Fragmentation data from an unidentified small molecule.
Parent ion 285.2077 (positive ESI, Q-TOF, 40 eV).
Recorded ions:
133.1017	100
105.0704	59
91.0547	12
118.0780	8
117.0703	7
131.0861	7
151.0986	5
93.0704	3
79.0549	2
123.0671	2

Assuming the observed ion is [M+H]+, M is 285.2077 - 1.0073 = 284.2004 Da.
6 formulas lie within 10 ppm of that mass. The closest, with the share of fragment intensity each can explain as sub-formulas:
C17H24N4 +1.1 ppm, 100%
C7H22F2N10 +2.6 ppm, 88%
C14H25FN4O -2.9 ppm, 93%
Most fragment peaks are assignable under C17H24N4, so it is kept (+1.1 ppm, RDBE 8).
Identify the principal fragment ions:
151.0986 C7H11N4+, loss of C10H14
133.1017 C10H13+, loss of C7H12N4
131.0861 C10H11+, loss of C7H14N4
118.0780 C9H10+, loss of C8H15N4
117.0703 C9H9+, loss of C8H16N4
105.0704 C8H9+, loss of C9H16N4
93.0704 C7H9+, loss of C10H16N4
91.0547 C7H7+, loss of C10H18N4; benzyl/tropylium
Substructures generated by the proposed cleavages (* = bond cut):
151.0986 *N1CCCCC1c1nc[nH]n1
133.1017 *Cc1ccc(C(C)C)cc1
131.0861 *Cc1ccc(C(C)C)cc1
118.0780 *c1ccc(C(C)C)cc1
Formula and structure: C17H24N4; CC(C)c1ccc(CN2CCCCC2c2nc[nH]n2)cc1
